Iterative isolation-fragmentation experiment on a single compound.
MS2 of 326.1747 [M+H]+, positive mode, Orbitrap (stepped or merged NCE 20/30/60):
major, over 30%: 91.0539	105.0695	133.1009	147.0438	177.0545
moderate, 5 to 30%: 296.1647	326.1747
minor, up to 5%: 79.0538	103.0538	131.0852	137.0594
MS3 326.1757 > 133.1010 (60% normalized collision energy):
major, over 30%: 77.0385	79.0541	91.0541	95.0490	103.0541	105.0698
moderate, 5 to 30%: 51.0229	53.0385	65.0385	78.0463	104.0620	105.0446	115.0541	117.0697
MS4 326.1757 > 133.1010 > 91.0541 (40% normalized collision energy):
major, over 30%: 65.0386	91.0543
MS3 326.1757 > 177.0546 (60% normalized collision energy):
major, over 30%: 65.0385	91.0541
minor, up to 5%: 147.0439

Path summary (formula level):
C20H24NO3+ -(C10H11NO3)-> C10H13+ -(C3H6)-> C7H7+
C20H24NO3+ -(C10H15N)-> C10H9O3+
1. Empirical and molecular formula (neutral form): C20H23NO3
2. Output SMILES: C(CNC(=O)c1ccc(C2(O)COC2)cc1)c1ccc(CC)cc1
